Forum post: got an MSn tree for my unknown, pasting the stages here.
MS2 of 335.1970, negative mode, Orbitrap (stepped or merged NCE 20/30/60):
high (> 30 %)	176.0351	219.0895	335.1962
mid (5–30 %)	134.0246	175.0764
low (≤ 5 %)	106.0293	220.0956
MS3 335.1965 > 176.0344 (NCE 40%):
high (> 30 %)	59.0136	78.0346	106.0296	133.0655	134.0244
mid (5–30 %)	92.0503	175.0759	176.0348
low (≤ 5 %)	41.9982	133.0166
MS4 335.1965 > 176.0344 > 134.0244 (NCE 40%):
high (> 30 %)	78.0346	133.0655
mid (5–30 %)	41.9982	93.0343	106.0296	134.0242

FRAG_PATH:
C18H27N2O4- -(C9H21NO)-> C9H6NO3- -(C2H2O)-> C7H4NO2-
How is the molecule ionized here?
[M-H]-
Deduce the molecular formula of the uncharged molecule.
C18H28N2O4
Chemical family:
Organic oxygen compounds > Organooxygen compounds > Carbonyl compounds
SMILES:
CCCC(=O)Nc1ccc(OCC(O)CNC(C)C)c(C(C)=O)c1
Which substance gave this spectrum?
acebutolol
